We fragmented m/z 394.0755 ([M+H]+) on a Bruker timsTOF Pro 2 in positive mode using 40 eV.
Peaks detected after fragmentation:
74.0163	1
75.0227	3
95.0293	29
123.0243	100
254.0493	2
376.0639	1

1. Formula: C21H13ClFN3O2
2. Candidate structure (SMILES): c1cc(NC(=O)c2ccccc2F)c(-c2nc3ccccc3nc2O)cc1Cl
